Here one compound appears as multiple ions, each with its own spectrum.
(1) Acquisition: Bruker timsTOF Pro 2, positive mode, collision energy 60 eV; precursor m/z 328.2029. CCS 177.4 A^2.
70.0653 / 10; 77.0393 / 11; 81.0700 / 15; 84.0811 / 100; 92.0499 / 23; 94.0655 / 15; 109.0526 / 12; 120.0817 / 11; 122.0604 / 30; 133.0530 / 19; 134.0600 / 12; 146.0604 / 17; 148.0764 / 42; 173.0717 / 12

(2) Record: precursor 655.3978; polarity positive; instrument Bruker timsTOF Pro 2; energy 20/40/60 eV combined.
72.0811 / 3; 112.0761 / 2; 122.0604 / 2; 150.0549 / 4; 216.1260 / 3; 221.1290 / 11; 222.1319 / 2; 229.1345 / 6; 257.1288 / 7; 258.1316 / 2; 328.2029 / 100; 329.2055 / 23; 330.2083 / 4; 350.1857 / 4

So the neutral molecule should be 327.1956 from 328.2029 as [M+H]+, 327.1953 from 655.3978 as [2M+H]+.
- From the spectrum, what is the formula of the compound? C19H25N3O2
- Assign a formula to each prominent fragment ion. from the [2M+H]+ precursor, 328.2029 C19H26N3O2+, 257.1288 C15H17N2O2+, 229.1345 C14H17N2O+, 221.1290 C12H17N2O2+, 150.0549 C8H8NO2+
- Write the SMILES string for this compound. c1c(NC2CCCC(C#N)C2)cccc1OCC(=O)N1CCCC1
- Proposed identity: 3-({3-[2-oxo-2-(pyrrolidin-1-yl)ethoxy]phenyl}amino)cyclohexane-1-carbonitrile
